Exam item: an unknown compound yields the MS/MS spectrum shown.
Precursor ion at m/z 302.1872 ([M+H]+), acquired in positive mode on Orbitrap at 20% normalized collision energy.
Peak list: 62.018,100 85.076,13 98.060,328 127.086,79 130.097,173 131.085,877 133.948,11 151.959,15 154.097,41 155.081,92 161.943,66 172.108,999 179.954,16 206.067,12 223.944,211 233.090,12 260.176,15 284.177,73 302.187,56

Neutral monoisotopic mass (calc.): 301.1790
The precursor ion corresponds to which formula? C17H24N3O2+
Peak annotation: 284.177 C17H22N3O+, 172.108 C7H14N3O2+, 155.081 C7H11N2O2+, 154.097 C7H12N3O+, 131.085 C10H11+, 130.097 C5H12N3O+, 127.086 C6H11N2O+, 98.060 C5H8NO+
Propose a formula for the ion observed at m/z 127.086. C6H11N2O+
Can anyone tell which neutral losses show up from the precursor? H2O (water) to 284.177
What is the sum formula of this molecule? C17H23N3O2
Unsaturation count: 8
Anyone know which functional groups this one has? amide, lactam, tertiary amine, benzene ring
Which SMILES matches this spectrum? O=C1CCN(CC(=O)NC2CCCc3ccccc32)CCN1
